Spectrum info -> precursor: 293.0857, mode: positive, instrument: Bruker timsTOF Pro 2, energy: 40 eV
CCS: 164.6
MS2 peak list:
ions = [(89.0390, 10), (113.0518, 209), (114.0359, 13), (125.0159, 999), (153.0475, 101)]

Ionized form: [M+H]+. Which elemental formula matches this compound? C15H14ClFN2O. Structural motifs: amide; benzene ring; pyridine; aryl fluoride; aryl chloride. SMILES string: CC(C)(C(=O)Nc1ccncc1F)c1ccccc1Cl.
